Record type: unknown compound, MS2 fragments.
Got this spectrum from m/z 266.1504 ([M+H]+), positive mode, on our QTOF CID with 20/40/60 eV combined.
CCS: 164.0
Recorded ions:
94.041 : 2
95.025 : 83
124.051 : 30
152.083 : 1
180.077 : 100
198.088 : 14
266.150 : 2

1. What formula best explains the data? C13H19N3O3
2. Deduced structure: CC(CNC(=O)c1ccnn1C1CCCC1)C(=O)O
